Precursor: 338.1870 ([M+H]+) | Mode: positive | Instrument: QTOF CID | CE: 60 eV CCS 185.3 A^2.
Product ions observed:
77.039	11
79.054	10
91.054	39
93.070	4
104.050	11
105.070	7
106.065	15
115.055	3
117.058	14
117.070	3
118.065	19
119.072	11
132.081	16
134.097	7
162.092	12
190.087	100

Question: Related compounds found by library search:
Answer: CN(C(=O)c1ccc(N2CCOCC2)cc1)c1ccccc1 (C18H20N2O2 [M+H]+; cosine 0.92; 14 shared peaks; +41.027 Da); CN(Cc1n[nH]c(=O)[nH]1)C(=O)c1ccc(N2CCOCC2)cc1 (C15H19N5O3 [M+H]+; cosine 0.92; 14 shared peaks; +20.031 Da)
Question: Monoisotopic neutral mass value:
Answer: 337.1790
Question: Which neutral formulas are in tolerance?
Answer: C20H23N3O2 (+2.1 ppm), C15H23F4N3O (+5.9 ppm), C25H23N (-9.9 ppm); 30 CHNOPSFCl formulas within 10 ppm
Question: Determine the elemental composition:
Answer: C20H23N3O2
Question: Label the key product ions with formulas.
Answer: 190.087 C11H12NO2+; 132.081 C9H10N+; 118.065 C8H8N+; 117.058 C8H7N+; 106.065 C7H8N+
Question: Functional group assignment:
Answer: amide, aniline nitrogen, benzene ring, pyridine, morpholine
Question: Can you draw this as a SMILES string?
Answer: O=C(c1ccc(N2CCOCC2)cc1)N(Cc1ccccn1)C1CC1
